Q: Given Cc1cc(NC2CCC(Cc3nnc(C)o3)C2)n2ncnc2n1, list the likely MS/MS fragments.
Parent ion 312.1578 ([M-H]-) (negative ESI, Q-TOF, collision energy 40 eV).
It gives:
83.0364:13 107.0365:3 120.0441:5 133.0524:2 147.0559:31 148.0627:72 174.0782:6 186.0786:2 212.0940:3 214.1098:3 225.0892:77 253.1203:6 255.1365:100 270.1474:33 312.1565:3
